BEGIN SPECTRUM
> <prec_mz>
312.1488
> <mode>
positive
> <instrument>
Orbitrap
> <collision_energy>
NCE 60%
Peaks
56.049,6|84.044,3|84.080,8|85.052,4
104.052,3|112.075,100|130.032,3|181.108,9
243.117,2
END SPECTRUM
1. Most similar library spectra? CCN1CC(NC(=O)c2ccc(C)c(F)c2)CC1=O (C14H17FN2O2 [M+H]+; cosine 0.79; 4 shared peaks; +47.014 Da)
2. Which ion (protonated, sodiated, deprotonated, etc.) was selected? [M+H]+
3. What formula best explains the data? C13H21N5O2S
4. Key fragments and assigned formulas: 181.108 C8H13N4O+; 130.032 C5H8NOS+; 112.075 C6H10NO+; 104.052 C4H10NS+; 84.080 C5H10N+; 56.049 C3H6N+
5. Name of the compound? 2-(thiomorpholine-4-carbonyl)-4-[2-(2H-1,2,3-triazol-2-yl)ethyl]morpholine
6. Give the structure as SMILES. O=C(C1CN(CCn2nccn2)CCO1)N1CCSCC1
